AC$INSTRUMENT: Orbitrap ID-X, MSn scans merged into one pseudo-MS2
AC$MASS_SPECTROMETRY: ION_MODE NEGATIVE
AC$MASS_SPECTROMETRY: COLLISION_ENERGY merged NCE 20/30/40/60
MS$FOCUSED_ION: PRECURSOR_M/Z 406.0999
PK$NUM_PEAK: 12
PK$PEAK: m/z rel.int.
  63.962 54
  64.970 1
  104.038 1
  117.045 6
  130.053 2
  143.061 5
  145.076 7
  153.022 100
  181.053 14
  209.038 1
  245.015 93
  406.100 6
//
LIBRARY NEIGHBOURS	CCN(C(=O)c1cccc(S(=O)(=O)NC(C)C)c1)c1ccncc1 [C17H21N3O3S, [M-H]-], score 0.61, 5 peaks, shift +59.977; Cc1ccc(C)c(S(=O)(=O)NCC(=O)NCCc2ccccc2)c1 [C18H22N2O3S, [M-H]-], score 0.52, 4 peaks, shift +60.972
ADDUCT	[M-H]-
NEUTRAL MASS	407.1070
FORMULA	C19H22ClN3O3S
FRAGMENTS	245.015 C9H10ClN2O2S-, 181.053 C9H10ClN2-, 153.022 C7H6ClN2-, 145.076 C9H9N2-, 63.962 O2S-
GROUPS	aniline nitrogen, sulfonamide, urea, benzene ring, aryl chloride
SMILES	O=C(NCCCc1ccccc1)Nc1ccc(Cl)c(N2CCCS2(=O)=O)c1
